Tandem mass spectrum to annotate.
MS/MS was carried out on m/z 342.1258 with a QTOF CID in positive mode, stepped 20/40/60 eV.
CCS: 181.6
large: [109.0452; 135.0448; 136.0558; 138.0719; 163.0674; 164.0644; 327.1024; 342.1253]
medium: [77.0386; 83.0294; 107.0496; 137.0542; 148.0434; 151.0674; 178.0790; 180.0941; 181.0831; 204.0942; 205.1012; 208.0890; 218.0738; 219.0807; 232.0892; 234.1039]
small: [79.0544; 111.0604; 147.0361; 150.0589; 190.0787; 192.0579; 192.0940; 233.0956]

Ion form [M+H]+; neutral M computed as 342.1258 - 1.0073 = 341.1185.
65 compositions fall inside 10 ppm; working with C18H16FN3O3 (+2.8 ppm; RDBE 12).
The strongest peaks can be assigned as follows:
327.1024 C17H14FN3O3+, loss of a methyl radical (CH3)
218.0738 C11H9FN3O+, loss of C7H8O2
180.0941 C9H11FN3+, loss of C9H6O3
164.0644 C8H7FN3+, loss of C10H10O3
138.0719 C8H9FN+, loss of C10H8N2O3
136.0558 C8H7FN+, loss of C10H10N2O3
109.0452 C7H6F+, loss of C11H11N3O3; fluorobenzyl
Proposed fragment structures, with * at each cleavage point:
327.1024 *c1cc(NCc2noc(C3COc4ccccc4O3)n2)ccc1F
218.0738 *C(*)c1nc(CNc2ccc(F)c(C)c2)no1
138.0719 *CNc1ccc(F)c(C)c1
136.0558 *CNc1ccc(F)c(C)c1
The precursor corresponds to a C18H16FN3O3 species with structure Cc1cc(NCc2noc(C3COc4ccccc4O3)n2)ccc1F.
